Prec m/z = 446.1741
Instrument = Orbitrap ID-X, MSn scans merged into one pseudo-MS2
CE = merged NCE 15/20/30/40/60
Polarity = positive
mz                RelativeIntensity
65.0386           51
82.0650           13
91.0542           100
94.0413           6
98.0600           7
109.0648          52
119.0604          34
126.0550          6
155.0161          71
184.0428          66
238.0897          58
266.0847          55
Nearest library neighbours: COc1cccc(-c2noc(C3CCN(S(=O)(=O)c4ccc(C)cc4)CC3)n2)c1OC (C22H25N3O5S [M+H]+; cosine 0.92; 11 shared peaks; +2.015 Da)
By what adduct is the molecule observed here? [M+H]+
Composition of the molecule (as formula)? C22H27N3O5S
Which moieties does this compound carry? amide, sulfonamide, carbamate, benzene ring, piperidine
Compound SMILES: CCOC(=O)Nc1ccc(NC(=O)C2CCN(S(=O)(=O)c3ccc(C)cc3)CC2)cc1
